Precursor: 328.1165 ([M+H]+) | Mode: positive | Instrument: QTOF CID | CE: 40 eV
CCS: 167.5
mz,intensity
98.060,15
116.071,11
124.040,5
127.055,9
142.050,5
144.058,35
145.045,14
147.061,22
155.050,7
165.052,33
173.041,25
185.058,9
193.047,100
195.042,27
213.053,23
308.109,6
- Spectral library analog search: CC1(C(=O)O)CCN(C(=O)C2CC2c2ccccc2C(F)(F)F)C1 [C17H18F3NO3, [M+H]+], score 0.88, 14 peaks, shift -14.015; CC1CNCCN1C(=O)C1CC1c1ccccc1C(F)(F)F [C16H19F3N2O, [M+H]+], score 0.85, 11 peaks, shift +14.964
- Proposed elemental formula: C16H16F3NO3
- Structure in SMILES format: O=C(O)C1CCN(C(=O)C2CC2c2ccccc2C(F)(F)F)C1
- What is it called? 1-{2-[2-(trifluoromethyl)phenyl]cyclopropanecarbonyl}pyrrolidine-3-carboxylic acid
